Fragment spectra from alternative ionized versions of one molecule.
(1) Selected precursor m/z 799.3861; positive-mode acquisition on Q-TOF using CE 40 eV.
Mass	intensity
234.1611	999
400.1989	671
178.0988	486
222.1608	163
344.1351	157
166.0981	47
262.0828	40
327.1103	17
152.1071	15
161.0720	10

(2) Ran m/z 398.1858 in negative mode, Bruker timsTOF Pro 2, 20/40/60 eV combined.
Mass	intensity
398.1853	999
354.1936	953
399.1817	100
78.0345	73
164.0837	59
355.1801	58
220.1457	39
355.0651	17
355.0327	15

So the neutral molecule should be 399.1894 from 799.3861 as [2M+H]+; 399.1931 from 398.1858 as [M-H]-.
Question: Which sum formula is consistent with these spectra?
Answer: C20H25N5O4
Question: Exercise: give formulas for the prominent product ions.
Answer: from the [M-H]- precursor, 355.1801 C19H23N4O3-, 354.1936 C19H24N5O2-, 220.1457 C12H18N3O-, 164.0837 C8H10N3O-, 78.0345 C5H4N-
Question: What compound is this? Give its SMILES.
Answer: Cn1cc(C2C(CNC(=O)c3cncc(C(=O)O)c3)CC(=O)N2C(C)(C)C)cn1
